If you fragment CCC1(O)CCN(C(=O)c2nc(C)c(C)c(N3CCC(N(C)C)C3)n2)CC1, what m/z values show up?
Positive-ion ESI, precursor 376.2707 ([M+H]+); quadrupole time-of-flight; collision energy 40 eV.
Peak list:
376.272   44 = C20H34N5O2+; 358.261   90 = C20H32N5O+; 331.217   32; 330.230   34 = C18H28N5O+; 313.203   54 = C18H25N4O+; 276.183   31 = C14H22N5O+; 273.172   23 = C15H21N4O+; 231.125   21 = C12H15N4O+; 221.177   100 = C12H21N4+; 219.161   45 = C12H19N4+; 204.137   54; 203.094   21 = C10H11N4O+; 193.146   32 = C10H17N4+; 191.094   24 = C9H11N4O+; 176.119   26 = C10H14N3+; 174.103   27 = C10H12N3+
CCS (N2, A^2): 195.8
